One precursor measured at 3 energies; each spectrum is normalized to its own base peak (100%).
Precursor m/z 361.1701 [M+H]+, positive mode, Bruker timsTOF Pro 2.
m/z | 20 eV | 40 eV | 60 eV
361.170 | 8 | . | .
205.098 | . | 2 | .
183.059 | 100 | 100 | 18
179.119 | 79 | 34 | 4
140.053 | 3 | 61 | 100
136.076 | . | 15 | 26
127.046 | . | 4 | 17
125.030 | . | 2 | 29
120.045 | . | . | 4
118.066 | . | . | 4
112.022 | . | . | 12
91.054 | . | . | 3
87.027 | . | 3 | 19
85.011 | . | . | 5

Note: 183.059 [C8H11N2OS+] is the top peak at low CE, replaced by 140.053 [C7H10NS+] once the energy is high.
Fragments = 183.059 C8H11N2OS+, 179.119 C10H15N2O+, 140.053 C7H10NS+, 136.076 C8H10NO+, 127.046 C6H9NS+, 125.030 C6H7NS+, 112.022 C5H6NS+
Formula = C18H24N4O2S
Name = N-[2-(5-ethyl-1,3-thiazol-2-yl)ethyl]-4-(2-hydroxyphenyl)piperazine-1-carboxamide
Smiles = CCc1cnc(CCNC(=O)N2CCN(c3ccccc3O)CC2)s1
